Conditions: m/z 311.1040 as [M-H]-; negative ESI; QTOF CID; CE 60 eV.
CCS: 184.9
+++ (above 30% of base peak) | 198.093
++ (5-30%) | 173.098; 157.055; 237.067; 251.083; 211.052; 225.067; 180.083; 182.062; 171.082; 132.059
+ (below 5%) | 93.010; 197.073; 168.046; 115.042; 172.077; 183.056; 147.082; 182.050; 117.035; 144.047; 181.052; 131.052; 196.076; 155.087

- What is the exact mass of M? 312.1110
- Calculated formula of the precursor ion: C17H15N2O4-
- Assigned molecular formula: C17H16N2O4
- Functional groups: carboxylic acid, benzene ring, pyrimidine
- Identify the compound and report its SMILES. CC1(C)Cc2cc(C=Cc3ncc(C(=O)O)c(=O)[nH]3)ccc2O1
